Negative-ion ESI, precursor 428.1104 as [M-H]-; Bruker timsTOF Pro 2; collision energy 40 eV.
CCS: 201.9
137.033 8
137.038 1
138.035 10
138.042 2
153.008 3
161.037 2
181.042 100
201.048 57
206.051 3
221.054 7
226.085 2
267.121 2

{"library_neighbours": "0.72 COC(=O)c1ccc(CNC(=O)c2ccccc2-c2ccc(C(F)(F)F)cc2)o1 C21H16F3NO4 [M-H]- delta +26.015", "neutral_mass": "429.1179", "formula": "C18H19ClF3N5O2", "smiles": "Cc1cc(C)n(-c2ccc(Cl)c(C(=O)NC3CCCN(CC(F)(F)F)C3=O)n2)n1"}
